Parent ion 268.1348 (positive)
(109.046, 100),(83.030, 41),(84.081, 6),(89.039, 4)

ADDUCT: [M+H]+
CANDIDATE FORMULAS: C14H18FNO3 (+1.7 ppm), C11H19F2NO4 (-2.6 ppm), C9H22ClN5S (-3.4 ppm), C8H19FN5O2P (+5.6 ppm), C17H17NO2 (+6.0 ppm); 16 CHNOPSFCl formulas within 10 ppm
FORMULA: C14H18FNO3
FRAGMENTS: 109.046 C7H6F+; 89.039 C7H5+; 84.081 C5H10N+
DIAGNOSTIC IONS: 109.046 = fluorobenzyl, 84.081 = tetrahydropyridinium (piperidine type)
GROUPS: amide, alcohol, benzene ring, piperidine, aryl fluoride
SMILES: C(OC1CCCN(C(=O)CO)C1)c1ccccc1F
NAME: 1-[(3S)-3-[(2-fluorophenyl)methoxy]piperidin-1-yl]-2-hydroxyethan-1-one
INSTRUMENT: Bruker timsTOF Pro 2
COLLISION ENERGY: 60 eV
CCS: 156.1
